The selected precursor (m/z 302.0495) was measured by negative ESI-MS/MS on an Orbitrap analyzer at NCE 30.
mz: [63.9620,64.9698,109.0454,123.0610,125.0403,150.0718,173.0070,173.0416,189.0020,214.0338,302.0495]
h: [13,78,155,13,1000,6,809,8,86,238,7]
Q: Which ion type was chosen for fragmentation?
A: [M-H]-
Q: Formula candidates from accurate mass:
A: C8H13N7O2S2 (-1.4 ppm), C13H15F2NOS2 (+1.5 ppm), C12H14FNO5S (-3.0 ppm), C16H9N5S (-3.6 ppm), C17H15Cl2N (-4.5 ppm); 26 CHNOPSFCl formulas within 5 ppm
Q: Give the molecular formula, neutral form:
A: C12H14FNO5S
Q: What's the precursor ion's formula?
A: C12H13FNO5S-
Q: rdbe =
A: 6
Q: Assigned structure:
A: Cc1cc(F)cc(S(=O)(=O)N2CCOCC2C(=O)O)c1
